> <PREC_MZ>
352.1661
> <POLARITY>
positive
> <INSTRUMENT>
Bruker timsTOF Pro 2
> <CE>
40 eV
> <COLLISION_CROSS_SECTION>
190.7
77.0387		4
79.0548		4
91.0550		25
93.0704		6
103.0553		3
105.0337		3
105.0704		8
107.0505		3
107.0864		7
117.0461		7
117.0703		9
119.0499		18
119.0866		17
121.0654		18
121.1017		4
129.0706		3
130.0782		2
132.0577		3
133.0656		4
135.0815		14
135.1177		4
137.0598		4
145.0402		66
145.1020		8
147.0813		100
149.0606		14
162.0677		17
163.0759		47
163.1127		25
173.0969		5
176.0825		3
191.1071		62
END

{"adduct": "[M+H]+", "formula": "C20H21N3O3", "smiles": "CCOc1cc2c(cc1CNC(=O)c1ccc3[nH]cnc3c1)OC(C)C2"}
